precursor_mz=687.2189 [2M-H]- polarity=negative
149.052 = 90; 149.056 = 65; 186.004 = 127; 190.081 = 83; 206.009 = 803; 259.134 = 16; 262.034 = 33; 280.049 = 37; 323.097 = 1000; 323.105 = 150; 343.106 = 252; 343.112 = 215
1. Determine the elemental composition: C14H18F2N4O2S
2. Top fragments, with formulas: 206.009 C7H6F2NO2S-
3. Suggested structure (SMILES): S(=O)(=O)(NC(c1nnc(C)[nH]1)C(C)C)c1cc(C)c(F)cc1F
4. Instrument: Bruker timsTOF Pro 2
5. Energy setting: 20/40/60 eV combined
6. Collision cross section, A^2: 234.7
